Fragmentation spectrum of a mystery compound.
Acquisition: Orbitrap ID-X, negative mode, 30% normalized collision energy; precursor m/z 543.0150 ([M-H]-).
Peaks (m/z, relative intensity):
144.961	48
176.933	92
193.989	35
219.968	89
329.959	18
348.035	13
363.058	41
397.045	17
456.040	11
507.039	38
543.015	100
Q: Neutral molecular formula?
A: C23H17Cl2F3N2O4S
Q: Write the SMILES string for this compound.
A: COc1cc2c(cc1OC)CN(C(=O)c1c(Sc3c(Cl)cccc3Cl)cc(C(F)(F)F)[nH]c1=O)C2
